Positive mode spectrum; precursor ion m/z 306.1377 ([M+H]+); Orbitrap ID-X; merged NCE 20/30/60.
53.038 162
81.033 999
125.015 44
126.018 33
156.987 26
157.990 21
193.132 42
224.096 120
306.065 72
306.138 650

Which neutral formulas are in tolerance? C12H21FN3O3P (-0.1 ppm), C14H19N5OS (-2.0 ppm), C9H19F4N5S (+2.3 ppm), C15H25Cl2NO (-2.9 ppm), C16H20ClN3O (+3.1 ppm); 14 CHNOPSFCl formulas within 5 ppm
Neutral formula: C14H19N5OS
To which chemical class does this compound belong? Organoheterocyclic compounds > Triazines > Aminotriazines
Please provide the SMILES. Nc1nc(CSCc2ccco2)nc(N2CCCCC2)n1
